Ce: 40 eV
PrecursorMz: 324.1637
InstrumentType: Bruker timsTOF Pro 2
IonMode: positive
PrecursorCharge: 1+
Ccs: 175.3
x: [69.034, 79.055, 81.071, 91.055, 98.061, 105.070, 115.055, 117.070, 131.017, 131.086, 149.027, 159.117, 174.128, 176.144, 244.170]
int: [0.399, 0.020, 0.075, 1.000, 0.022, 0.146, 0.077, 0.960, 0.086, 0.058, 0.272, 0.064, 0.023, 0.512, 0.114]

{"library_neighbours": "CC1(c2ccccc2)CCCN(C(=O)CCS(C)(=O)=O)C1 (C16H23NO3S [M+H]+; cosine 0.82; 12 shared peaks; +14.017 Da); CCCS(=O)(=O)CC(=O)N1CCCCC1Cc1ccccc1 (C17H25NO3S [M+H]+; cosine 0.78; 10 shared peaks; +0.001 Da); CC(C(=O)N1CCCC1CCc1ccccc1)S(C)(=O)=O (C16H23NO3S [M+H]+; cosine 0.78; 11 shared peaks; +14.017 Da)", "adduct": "[M+H]+", "neutral_mass": "323.1555", "formula": "C17H25NO3S", "fragments": "176.144 C12H18N+, 149.027 C5H9O3S+, 117.070 C9H9+, 91.055 C7H7+, 69.034 C4H5O+", "diagnostic_ions": "91.055 = benzyl/tropylium", "smiles": "CC(CS(C)(=O)=O)C(=O)N1CCC(Cc2ccccc2)C1C"}
